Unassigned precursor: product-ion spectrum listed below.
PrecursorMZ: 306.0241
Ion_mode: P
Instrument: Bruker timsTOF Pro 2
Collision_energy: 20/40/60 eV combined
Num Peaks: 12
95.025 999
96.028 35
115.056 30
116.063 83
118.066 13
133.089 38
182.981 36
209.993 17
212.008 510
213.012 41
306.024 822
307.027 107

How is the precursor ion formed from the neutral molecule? [M+H]+
Top-ranked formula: C13H12BrN3O
Structure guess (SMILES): O=C(c1cc[nH]n1)N1CCc2cc(Br)ccc2C1
